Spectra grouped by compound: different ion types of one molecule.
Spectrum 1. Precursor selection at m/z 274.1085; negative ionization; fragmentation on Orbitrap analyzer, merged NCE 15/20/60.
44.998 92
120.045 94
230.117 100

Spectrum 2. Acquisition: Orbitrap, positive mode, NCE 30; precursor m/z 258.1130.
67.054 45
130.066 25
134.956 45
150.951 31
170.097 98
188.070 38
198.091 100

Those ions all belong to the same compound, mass 275.1158 from 274.1085 as [M-H]-; 275.1163 from 258.1130 as [M+H-H2O]+.
Formula: C15H17NO4
Fragments: from the [M+H-H2O]+ precursor, 198.091 C13H12NO+, 188.070 C11H10NO2+, 170.097 C12H12N+, 130.066 C9H8N+, 67.054 C5H7+
Smiles: C(=CC=CC(CC(=O)O)Nc1ccc(C=O)cc1)CO
